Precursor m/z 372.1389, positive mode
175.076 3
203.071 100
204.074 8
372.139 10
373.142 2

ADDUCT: [M+H]+
CANDIDATE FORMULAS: C16H19F6NO2 (-1.0 ppm), C19H21N3O3S (+3.4 ppm), C19H21F4NS (-3.9 ppm), C9H22F4N5O4P (-7.9 ppm), C19H18FN3O4 (+9.4 ppm); 93 CHNOPSFCl formulas within 10 ppm
FORMULA: C19H21N3O3S
GROUPS: amide; benzene ring; piperazine; thiazole
SMILES: CCOc1ccc2c(c1)C=C(C(=O)N1CCN(c3nccs3)CC1)CO2
INSTRUMENT: Bruker timsTOF Pro 2
COLLISION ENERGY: 20 eV
